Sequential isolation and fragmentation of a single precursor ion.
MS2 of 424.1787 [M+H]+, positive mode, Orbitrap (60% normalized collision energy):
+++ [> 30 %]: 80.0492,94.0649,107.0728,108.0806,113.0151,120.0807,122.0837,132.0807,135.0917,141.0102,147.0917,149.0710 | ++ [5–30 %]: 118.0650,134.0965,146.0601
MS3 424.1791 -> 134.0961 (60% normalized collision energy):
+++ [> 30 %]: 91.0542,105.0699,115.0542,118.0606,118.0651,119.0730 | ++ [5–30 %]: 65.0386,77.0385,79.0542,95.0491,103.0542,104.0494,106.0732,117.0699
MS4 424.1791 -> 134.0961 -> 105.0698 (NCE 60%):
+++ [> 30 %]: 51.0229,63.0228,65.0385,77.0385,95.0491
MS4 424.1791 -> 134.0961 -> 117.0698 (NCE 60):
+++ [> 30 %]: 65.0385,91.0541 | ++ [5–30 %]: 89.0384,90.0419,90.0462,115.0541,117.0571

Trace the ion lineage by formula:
C24H27ClN3O2+ -(C15H15ClN2O2)-> C9H12N+ -(CH3N)-> C8H9+
C24H27ClN3O2+ -(C15H15ClN2O2)-> C9H12N+ -(H3N)-> C9H9+
{"formula": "C24H26ClN3O2", "smiles": "Cn1cccc1C(CNC(=O)COc1ccc(Cl)cc1)N1CCc2ccccc2C1"}
